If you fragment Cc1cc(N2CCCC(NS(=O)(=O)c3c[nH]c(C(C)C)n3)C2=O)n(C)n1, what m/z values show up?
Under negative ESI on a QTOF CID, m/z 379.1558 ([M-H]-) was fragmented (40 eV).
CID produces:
109.077;100
173.033;12
173.038;19
CCS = 197.9
